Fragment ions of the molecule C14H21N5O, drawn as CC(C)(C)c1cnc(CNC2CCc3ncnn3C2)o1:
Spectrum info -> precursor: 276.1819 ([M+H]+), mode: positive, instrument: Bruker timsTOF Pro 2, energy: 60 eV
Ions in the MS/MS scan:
68.0504	48
77.0393	44
78.0342	18
79.0550	64
80.0501	100
81.0577	89
81.0699	12
94.0657	77
95.0597	6
96.0557	14
96.0813	66
98.0974	15
108.0819	11
120.0552	22
122.0723	81
126.0904	12
Ion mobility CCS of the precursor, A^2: 173.7
